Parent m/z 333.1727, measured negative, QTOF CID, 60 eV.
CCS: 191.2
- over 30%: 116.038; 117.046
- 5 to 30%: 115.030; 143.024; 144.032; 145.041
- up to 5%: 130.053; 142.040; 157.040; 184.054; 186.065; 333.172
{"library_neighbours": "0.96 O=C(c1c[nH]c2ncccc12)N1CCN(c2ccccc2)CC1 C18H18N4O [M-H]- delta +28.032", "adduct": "[M-H]-", "neutral_mass": "334.1794", "candidate_formulas": "C20H22N4O (+1.8 ppm), C10H20F2N10O (+3.0 ppm), C18H27N2O2P (-3.1 ppm); 33 CHNOPSFCl formulas within 10 ppm", "formula": "C20H22N4O", "fragments": "117.046 C7H5N2-; 116.038 C7H4N2-; 115.030 C7H3N2-", "smiles": "Cc1cccc(N2CCN(C(=O)c3c[nH]c4ncccc34)CC2)c1C", "name": "1-(2,3-dimethylphenyl)-4-{1H-pyrrolo[2,3-b]pyridine-3-carbonyl}piperazine"}
